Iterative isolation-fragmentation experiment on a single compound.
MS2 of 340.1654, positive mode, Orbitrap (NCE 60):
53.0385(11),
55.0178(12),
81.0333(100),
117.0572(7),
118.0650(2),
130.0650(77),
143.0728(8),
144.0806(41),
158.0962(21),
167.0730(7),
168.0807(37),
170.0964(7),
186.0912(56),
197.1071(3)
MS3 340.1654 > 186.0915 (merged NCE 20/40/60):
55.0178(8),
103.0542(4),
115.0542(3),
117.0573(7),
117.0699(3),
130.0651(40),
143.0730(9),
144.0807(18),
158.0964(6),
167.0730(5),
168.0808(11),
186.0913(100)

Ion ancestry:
C19H22N3O3+ -(C7H10N2O2)-> C12H12NO+
Question: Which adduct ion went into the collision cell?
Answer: [M+H]+
Question: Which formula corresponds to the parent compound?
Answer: C19H21N3O3
Question: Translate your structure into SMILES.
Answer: O=C(CCCc1c[nH]c2ccccc12)NCC(=O)NCc1ccco1
Question: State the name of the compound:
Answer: N-({[(furan-2-yl)methyl]carbamoyl}methyl)-4-(1H-indol-3-yl)butanamide
